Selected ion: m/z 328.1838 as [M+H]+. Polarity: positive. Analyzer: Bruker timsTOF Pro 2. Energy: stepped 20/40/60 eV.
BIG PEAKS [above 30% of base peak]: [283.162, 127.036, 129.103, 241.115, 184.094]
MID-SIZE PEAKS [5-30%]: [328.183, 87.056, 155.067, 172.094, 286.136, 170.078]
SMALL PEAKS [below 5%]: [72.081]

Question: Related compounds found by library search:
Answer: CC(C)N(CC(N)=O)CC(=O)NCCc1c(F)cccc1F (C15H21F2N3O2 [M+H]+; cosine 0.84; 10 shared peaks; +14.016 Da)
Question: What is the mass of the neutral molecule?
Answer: 327.1758
Question: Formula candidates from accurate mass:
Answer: C13H24F3N3O3 (-1.4 ppm), C16H23F2N3O2 (+2.1 ppm), C19H22FN3O (+5.6 ppm), C9H20F3N9O (+6.8 ppm); 28 CHNOPSFCl formulas within 10 ppm
Question: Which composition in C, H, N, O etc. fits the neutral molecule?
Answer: C16H23F2N3O2
Question: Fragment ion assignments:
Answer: 283.162 C15H21F2N2O+; 241.115 C12H15F2N2O+; 184.094 C10H12F2N+; 129.103 C6H13N2O+; 127.036 C7H5F2+
Question: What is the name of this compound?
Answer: 2-[(carbamoylmethyl)(propan-2-yl)amino]-N-[1-(2,6-difluorophenyl)propan-2-yl]acetamide
Question: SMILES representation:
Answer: CC(Cc1c(F)cccc1F)NC(=O)CN(CC(N)=O)C(C)C
